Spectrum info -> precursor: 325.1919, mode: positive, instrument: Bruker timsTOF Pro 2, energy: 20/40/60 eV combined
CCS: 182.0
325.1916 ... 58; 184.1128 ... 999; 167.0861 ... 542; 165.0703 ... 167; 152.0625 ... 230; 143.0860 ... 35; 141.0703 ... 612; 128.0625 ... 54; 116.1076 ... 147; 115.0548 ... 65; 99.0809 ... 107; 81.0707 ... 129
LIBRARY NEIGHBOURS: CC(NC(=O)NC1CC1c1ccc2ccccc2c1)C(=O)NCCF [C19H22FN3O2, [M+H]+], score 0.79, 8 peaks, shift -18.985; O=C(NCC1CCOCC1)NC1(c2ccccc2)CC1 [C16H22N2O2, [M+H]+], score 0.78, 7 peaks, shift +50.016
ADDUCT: [M+H]+
FORMULA: C20H24N2O2
FRAGMENTS: 184.1128 C13H14N+; 167.0861 C13H11+; 165.0703 C13H9+; 152.0625 C12H8+; 141.0703 C11H9+
SMILES: O=C(NC1CCCOCC1)NC1CC1c1ccc2ccccc2c1
